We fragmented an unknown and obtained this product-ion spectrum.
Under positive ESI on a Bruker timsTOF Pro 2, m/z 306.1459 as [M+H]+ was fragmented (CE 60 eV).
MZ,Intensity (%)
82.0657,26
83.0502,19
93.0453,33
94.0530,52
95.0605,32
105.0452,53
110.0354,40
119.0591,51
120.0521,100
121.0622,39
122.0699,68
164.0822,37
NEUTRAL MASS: 305.1376
FORMULA: C15H19N3O4
RDBE: 8
SMILES: COC(=O)CCCCC(=O)Nc1cc(-c2ccc(C)o2)n[nH]1
